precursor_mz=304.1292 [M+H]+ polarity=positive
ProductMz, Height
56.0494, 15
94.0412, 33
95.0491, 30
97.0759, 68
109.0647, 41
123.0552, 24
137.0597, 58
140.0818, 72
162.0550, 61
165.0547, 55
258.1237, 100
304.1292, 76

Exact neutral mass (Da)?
303.1219
Formula:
C15H17N3O4
Top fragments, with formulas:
258.1237 C14H16N3O2+, 162.0550 C9H8NO2+, 140.0818 C6H10N3O+, 137.0597 C8H9O2+, 97.0759 C5H9N2+
Tentative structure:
COc1ccc(C(NC(=O)c2cc(C)nn2C)C(=O)O)cc1
Instrument:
Orbitrap ID-X, MSn scans merged into one pseudo-MS2
Which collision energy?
NCE 20/30/40/60 merged
